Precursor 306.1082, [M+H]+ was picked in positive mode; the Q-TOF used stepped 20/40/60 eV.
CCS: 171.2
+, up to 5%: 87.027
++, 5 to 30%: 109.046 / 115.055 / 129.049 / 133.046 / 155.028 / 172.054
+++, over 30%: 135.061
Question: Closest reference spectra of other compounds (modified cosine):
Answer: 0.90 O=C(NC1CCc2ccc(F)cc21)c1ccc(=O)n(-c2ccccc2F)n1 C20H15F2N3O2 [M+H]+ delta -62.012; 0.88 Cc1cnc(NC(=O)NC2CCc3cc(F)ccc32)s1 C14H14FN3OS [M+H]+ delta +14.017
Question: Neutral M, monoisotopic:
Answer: 305.0998
Question: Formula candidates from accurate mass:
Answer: C14H15N3O5 (-0.8 ppm), C7H18ClF2N7S (+2.7 ppm), C15H16FN3OS (+3.6 ppm), C17H14F3NO (-6.0 ppm); 45 CHNOPSFCl formulas within 10 ppm
Question: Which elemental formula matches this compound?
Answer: C15H16FN3OS
Question: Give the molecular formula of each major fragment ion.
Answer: 172.054 C6H10N3OS+, 155.028 C6H7N2OS+, 135.061 C9H8F+, 133.046 C9H6F+, 109.046 C7H6F+
Question: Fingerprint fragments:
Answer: 109.046 = fluorobenzyl
Question: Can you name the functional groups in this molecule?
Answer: urea; benzene ring; thiazole; aryl fluoride
Question: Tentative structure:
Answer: Cc1nc(NC(=O)NC2CCc3cc(F)ccc32)sc1C
Question: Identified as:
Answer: 3-(4,5-dimethyl-1,3-thiazol-2-yl)-1-(5-fluoro-2,3-dihydro-1H-inden-1-yl)urea
